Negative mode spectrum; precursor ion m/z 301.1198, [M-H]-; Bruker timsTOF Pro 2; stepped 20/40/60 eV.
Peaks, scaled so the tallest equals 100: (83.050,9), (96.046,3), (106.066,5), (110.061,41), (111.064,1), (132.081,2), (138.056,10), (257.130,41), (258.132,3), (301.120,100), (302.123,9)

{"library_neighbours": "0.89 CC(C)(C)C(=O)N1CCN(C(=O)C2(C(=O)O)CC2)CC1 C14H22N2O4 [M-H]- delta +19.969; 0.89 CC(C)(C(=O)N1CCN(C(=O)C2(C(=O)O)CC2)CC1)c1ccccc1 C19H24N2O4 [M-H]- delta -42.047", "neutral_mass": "302.1267", "candidate_formulas": "C16H18N2O4 (+1.4 ppm), C17H19FN2S (+5.9 ppm), C9H23N2O7P (+9.2 ppm); 41 CHNOPSFCl formulas within 10 ppm", "formula": "C16H18N2O4", "fragments": "257.130 C15H17N2O2-; 138.056 C7H8NO2-; 110.061 C6H8NO-; 106.066 C7H8N-; 83.050 C5H7O-", "name": "2-{[1-(4-methylphenyl)-2-oxopyrrolidin-3-yl]carbamoyl}cyclopropane-1-carboxylic acid", "smiles": "Cc1ccc(N2CCC(NC(=O)C3CC3C(=O)O)C2=O)cc1"}
